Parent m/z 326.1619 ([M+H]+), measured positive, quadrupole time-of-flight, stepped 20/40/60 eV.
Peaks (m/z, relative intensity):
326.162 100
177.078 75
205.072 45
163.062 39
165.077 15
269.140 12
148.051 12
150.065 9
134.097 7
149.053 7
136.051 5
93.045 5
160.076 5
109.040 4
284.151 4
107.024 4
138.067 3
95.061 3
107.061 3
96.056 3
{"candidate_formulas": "C14H28FNO2S2 (+0.2 ppm), C12H22F3N5S (-0.5 ppm), C17H19N5O2 (+2.3 ppm), C14H29ClNO3P (-8.4 ppm), C14H20F5N3 (-9.6 ppm); 31 CHNOPSFCl formulas within 10 ppm", "formula": "C17H19N5O2", "fragments": "205.072 C9H9N4O2+, 177.078 C8H9N4O+, 165.077 C7H9N4O+, 163.062 C7H7N4O+, 148.051 C7H6N3O+", "groups": "amide; benzene ring; pyrimidine", "smiles": "Cc1cccc(NC(=O)CN(C)c2ncnc3onc(C)c23)c1C"}
